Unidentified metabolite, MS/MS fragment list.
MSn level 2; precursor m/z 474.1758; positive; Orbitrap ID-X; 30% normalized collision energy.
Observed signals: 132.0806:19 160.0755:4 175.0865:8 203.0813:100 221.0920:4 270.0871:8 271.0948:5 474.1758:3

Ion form [M+H]+; neutral M computed as 474.1758 - 1.0073 = 473.1685.
Filtering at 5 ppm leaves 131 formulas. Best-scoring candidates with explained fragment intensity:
C20H32ClN5O2S2 -0.2 ppm, 100%
C20H23F4N5O4 -0.2 ppm, 100%
C19H24N9O4P -0.8 ppm, 100%
C20H24ClN9O3 -1.1 ppm, 100%
C25H23N5O5 -2.9 ppm, 100%
Coverage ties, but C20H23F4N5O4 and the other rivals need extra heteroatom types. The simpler C25H23N5O5 is right (-2.9 ppm; RDBE 17).
Main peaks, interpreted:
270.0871 C14H12N3O3+, loss of C11H12N2O2
203.0813 C11H11N2O2+, loss of C14H13N3O3
175.0865 C10H11N2O+, loss of C15H13N3O4
160.0755 C10H10NO+, loss of C15H14N4O4
132.0806 C9H10N+, loss of C16H14N4O5
Proposed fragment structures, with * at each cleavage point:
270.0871 *NC(=O)c1cc(-c2cc(C)oc2C)nc2onc(C)c12
203.0813 *Cc1cccc(C2(C)NC(=O)NC2=O)c1
Confirmed: Cc1cc(-c2cc(C(=O)NCc3cccc(C4(C)NC(=O)NC4=O)c3)c3c(C)noc3n2)c(C)o1 (C25H23N5O5).
